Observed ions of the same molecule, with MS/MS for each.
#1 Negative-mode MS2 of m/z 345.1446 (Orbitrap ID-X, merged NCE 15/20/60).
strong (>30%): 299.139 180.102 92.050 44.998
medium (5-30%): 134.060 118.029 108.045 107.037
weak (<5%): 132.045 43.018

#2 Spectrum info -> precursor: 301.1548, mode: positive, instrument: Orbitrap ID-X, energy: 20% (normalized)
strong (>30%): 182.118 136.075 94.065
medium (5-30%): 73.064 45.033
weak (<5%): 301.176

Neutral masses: 300.1464 from 345.1446 as [M+HCOO]-, 300.1475 from 301.1548 as [M+H]+.
1. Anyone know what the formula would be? C17H20N2O3
2. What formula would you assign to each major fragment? from the [M+HCOO]- precursor, 299.139 C17H19N2O3-, 180.102 C10H14NO2-, 134.060 C8H8NO-, 108.045 C6H6NO-, 92.050 C6H6N-
3. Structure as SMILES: CCOCCOc1ccccc1NC(=O)Nc1ccccc1
4. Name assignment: N-[2-(2-ethoxyethoxy)phenyl]-N'-phenylurea
